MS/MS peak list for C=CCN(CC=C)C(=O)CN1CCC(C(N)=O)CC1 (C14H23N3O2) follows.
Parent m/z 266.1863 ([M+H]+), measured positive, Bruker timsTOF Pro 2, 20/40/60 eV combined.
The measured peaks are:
84.081, 23 <C5H10N+>
94.065, 27 <C6H8N+>
96.081, 166 <C6H10N+>
98.060, 187 <C5H8NO+>
112.076, 120 <C6H10NO+>
124.076, 64 <C7H10NO+>
141.103, 1000 <C7H13N2O+>
249.160, 201 <C14H21N2O2+>
266.187, 236 <C14H24N3O2+>
CCS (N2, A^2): 164.6
